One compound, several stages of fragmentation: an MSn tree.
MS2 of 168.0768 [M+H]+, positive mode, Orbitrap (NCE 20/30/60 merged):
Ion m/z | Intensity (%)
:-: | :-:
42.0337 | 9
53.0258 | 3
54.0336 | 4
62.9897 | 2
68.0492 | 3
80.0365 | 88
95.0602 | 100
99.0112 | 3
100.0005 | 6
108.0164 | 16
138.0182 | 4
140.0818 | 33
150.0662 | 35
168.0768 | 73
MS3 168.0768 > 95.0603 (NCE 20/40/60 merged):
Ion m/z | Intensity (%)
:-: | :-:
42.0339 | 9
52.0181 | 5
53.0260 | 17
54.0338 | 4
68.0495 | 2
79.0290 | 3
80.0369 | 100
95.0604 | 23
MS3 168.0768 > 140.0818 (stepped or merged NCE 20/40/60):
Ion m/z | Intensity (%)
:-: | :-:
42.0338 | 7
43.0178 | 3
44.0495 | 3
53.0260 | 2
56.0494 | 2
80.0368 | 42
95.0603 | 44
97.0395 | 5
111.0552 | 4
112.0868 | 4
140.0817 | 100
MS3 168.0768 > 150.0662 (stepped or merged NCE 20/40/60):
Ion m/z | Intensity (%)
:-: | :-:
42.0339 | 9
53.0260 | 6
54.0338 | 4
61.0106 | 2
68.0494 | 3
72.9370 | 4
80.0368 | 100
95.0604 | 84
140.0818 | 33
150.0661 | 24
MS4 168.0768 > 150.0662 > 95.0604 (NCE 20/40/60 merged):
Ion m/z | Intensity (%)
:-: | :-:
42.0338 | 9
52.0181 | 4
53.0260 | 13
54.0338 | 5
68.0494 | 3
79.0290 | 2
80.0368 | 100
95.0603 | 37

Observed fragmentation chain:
C7H10N3O2+ -(CO)-> C6H10N3O+
C7H10N3O2+ -(H2O)-> C7H8N3O+ -(C2HNO)-> C5H7N2+
Formula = C7H9N3O2
Smiles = n1cc(C(=O)O)ncc1N(C)C
